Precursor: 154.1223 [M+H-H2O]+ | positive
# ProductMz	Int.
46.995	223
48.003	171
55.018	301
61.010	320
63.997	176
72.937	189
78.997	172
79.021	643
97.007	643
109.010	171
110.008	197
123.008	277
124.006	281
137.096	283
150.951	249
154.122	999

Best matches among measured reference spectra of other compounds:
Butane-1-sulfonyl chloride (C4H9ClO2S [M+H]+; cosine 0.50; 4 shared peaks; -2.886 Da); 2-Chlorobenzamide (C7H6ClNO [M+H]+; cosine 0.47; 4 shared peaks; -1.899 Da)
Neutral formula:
C9H17NO2
Which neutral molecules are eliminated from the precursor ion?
H3N (ammonia) to 137.096
Class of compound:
Carboxylic acids and derivatives / Amino acids, peptides, and analogues
Substance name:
gabapentin
Assigned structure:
NCC1(CC(=O)O)CCCCC1
MS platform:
Orbitrap ID-X
Which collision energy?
NCE 20/30/60 merged
